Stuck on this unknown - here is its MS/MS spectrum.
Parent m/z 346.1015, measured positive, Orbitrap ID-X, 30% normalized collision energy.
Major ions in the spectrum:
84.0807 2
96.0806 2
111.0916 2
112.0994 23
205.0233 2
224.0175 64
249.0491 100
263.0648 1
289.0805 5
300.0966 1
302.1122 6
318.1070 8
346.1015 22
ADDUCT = [M+H]+
FORMULA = C17H16FN3O2S
SMILES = O=C(c1csc(-c2ccc(F)cc2)n1)N1CCN(C2CC2)C(=O)C1
